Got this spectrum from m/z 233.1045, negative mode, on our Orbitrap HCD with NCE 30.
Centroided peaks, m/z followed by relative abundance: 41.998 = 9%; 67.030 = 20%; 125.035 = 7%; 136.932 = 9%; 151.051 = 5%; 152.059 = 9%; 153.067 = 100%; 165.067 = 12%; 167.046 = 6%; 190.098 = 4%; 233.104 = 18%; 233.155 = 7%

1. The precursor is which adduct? [M-H]-
2. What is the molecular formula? C11H14N4O2
3. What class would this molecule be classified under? Carboxylic acids and derivatives / Amino acids, peptides, and analogues
4. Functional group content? lactam, piperazine, pyrrolidine, imidazole
5. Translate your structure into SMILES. O=C1NC(Cc2cnc[nH]2)C(=O)N2CCCC12
6. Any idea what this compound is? Cyclo(his-pro)
